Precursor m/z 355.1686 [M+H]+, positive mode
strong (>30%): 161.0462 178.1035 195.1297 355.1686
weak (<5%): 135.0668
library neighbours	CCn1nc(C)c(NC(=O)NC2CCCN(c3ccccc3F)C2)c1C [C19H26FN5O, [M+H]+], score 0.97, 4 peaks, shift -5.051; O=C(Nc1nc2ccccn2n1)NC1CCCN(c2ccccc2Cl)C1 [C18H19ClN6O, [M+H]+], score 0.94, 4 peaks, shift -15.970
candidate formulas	C15H28F2N2OS2 (+0.6 ppm), C18H19FN6O (+2.5 ppm), C22H23FO3 (-5.1 ppm), C15H29ClFN2O2P (-7.3 ppm), C12H23F5N2O4 (+10.0 ppm); 60 CHNOPSFCl formulas within 10 ppm
formula	C18H19FN6O
fragments	195.1297 C11H16FN2+, 178.1035 C11H13FN+, 161.0462 C7H5N4O+
smiles	O=C(Nc1nc2ccccn2n1)NC1CCCN(c2ccccc2F)C1
name	1-[1-(2-fluorophenyl)piperidin-3-yl]-3-{[1,2,4]triazolo[1,5-a]pyridin-2-yl}urea
instrument	Bruker timsTOF Pro 2
collision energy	20 eV
ccs	183.4
